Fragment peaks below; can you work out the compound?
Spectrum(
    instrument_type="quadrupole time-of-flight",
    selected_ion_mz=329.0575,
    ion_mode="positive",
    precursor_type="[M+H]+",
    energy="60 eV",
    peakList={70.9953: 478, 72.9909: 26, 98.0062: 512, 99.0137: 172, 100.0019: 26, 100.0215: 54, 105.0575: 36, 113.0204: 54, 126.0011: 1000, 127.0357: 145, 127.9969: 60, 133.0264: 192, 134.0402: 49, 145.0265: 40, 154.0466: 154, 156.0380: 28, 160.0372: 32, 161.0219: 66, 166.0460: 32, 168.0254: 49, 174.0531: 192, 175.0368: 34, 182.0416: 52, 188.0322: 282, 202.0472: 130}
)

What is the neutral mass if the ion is [M+H]+? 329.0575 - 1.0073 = 328.0502 Da.
106 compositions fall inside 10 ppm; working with C14H11F3N2O2S (+2.7 ppm; RDBE 9).
Major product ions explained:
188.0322 C8H5F3NO+, loss of C6H7NOS
174.0531 C8H7F3N+, loss of C6H5NO2S
154.0466 C8H6F2N+, loss of C6H6FNO2S
133.0264 C6H4F3+, loss of C8H8N2O2S
126.0011 C5H4NOS+, loss of C9H8F3NO
99.0137 C4H5NS+, loss of C10H7F3NO2
98.0062 C4H4NS+, loss of C10H8F3NO2
Cleaved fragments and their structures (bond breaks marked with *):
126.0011 *C(=O)c1scnc1C
99.0137 *c1scnc1C
98.0062 *c1scnc1C
Confirmed: Cc1ncsc1C(=O)N1CCOc2ccc(C(F)(F)F)cc21 (C14H11F3N2O2S).
